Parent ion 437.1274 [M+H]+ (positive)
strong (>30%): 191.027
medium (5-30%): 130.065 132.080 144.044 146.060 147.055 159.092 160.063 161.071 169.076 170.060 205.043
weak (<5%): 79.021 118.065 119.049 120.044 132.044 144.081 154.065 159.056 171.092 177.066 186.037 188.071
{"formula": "C22H20N4O4S", "precursor_ion": "C22H21N4O4S+", "fragments": "205.043 C10H9N2OS+, 191.027 C9H7N2OS+, 170.060 C11H8NO+, 169.076 C11H9N2+, 159.092 C10H11N2+, 147.055 C8H7N2O+, 132.080 C9H10N+, 130.065 C9H8N+", "diagnostic_ions": "159.092 = tryptophan immonium; 130.065 = indolylmethyl (quinolinium)", "smiles": "O=C(CCSc1nc(=O)c2ccccc2[nH]1)NC(Cc1c[nH]c2ccccc12)C(=O)O", "instrument": "Orbitrap ID-X", "collision_energy": "60% (normalized)"}
